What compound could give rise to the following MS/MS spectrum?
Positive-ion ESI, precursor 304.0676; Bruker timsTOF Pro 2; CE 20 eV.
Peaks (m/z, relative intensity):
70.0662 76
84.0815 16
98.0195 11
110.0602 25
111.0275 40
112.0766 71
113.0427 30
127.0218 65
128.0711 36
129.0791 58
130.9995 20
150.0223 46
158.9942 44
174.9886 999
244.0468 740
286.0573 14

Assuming [M+H]+, what neutral mass results? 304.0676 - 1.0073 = 303.0603 Da.
Accurate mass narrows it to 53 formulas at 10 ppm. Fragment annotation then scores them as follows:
C10H11F2N5O2S +0.6 ppm, 94%
C12H17NO4S2 +1.4 ppm, 95%
C9H15F2NO6S +5.0 ppm, 95%
Coverage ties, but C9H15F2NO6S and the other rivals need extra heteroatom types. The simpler C12H17NO4S2 is right (+1.4 ppm; RDBE 5).
Interpreting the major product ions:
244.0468 C10H14NO2S2+, loss of acetic acid (C2H4O2)
174.9886 C6H7O2S2+, loss of C6H11NO2
158.9942 C6H7OS2+, loss of C6H11NO3
150.0223 C4H8NO3S+, loss of C8H10OS
129.0791 C6H11NO2+, loss of C6H7O2S2
112.0766 C6H10NO+, loss of C6H8O3S2
70.0662 C4H8N+, loss of C8H10O4S2
Matched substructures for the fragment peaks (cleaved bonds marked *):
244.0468 *CN(C1CC1)S(=O)(=O)c1sc(C)cc1C
174.9886 *S(=O)(=O)c1sc(C)cc1C
129.0791 *N(CCC(=O)O)C1CC1
112.0766 *C(=O)CCN(*)C1CC1
The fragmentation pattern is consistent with O=C(O)CCN(C1CC1)S(=O)(=O)c1sc(C)cc1C, formula C12H17NO4S2.
